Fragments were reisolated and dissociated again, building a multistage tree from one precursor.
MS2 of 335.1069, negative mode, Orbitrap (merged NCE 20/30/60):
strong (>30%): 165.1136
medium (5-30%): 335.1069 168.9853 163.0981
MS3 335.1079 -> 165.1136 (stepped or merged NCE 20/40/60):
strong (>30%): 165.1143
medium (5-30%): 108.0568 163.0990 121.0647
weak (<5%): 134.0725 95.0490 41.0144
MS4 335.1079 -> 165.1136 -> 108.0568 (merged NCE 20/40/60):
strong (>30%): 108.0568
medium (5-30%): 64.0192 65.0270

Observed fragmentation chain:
C16H17ClFN4O- -(C8H4ClFO)-> C8H13N4- -(C3H7N)-> C5H6N3-
- Anyone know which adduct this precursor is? [M-H]-
- Give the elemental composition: C16H18ClFN4O
- Tentative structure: Cc1nc(C2CCN(C(=O)Cc3c(F)cccc3Cl)CC2)n[nH]1
- Compound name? 2-(2-CHLORO-6-FLUOROPHENYL)-1-[4-(5-METHYL-4H-1,2,4-TRIAZOL-3-YL)PIPERIDIN-1-YL]ETHAN-1-ONE
